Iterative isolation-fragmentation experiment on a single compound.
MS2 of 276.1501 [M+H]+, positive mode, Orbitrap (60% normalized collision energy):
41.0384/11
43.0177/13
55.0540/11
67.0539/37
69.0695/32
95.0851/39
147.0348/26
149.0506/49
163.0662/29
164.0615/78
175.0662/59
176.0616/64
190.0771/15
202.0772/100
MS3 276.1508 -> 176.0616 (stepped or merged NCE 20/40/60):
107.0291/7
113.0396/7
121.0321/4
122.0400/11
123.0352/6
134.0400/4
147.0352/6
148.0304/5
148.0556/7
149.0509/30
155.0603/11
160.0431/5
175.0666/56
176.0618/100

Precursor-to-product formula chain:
C15H19FN3O+ -(C6H12O)-> C9H7FN3+
Top-ranked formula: C15H18FN3O
Structure, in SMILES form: CC1(C)CCC(CNc2ncnc3ccc(F)cc23)O1
Compound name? N-[(5,5-dimethyloxolan-2-yl)methyl]-6-fluoroquinazolin-4-amine
